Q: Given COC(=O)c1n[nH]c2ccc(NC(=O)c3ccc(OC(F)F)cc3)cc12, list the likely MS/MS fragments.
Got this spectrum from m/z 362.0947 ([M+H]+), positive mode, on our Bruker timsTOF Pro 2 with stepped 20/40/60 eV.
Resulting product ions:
74.016, 31
104.027, 104
121.029, 372
123.026, 47
151.053, 30
170.055, 27
171.025, 339 = C8H5F2O2+
178.066, 137
180.066, 33
206.060, 69
207.056, 32
207.080, 26
219.057, 51
239.062, 46
254.074, 75
261.054, 118
262.064, 79
281.059, 125
282.067, 160 = C15H9FN3O2+
330.068, 999 = C16H10F2N3O3+
